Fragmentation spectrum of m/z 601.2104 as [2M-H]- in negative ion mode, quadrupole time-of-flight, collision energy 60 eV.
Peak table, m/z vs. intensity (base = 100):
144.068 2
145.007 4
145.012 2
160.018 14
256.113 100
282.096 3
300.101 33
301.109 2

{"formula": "C12H19N3O4S", "precursor_ion": "C24H37N6O8S2-", "fragments": "300.101 C12H18N3O4S-, 160.018 C4H6N3O2S-, 145.007 C4H5N2O2S-", "smiles": "Cn1nccc1S(=O)(=O)N1CCCCC1CCC(=O)O", "name": "3-{1-[(1-methyl-1H-pyrazol-5-yl)sulfonyl]piperidin-2-yl}propanoic acid"}
